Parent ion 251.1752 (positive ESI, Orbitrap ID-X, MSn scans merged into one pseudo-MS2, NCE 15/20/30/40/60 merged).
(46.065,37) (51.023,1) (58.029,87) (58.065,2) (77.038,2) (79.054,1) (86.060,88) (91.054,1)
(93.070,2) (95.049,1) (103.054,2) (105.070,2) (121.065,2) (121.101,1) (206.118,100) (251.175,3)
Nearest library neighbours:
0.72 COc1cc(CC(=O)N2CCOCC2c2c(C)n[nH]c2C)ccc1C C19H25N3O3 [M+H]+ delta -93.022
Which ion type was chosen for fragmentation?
[M+H]+
What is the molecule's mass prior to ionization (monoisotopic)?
250.1681
Formula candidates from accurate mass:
C14H22N2O2 (-0.8 ppm), C9H23ClN6 (+2.6 ppm), C7H22N8S (-3.6 ppm)
From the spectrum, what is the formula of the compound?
C14H22N2O2
List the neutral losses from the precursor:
C2H7N (dimethylamine or ethylamine) to 206.118
What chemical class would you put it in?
Benzene and substituted derivatives / Phenoxy compounds
Annotated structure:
CN(C)C(C)c1cccc(OC(=O)N(C)CC)c1
Identify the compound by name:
rivastigmine
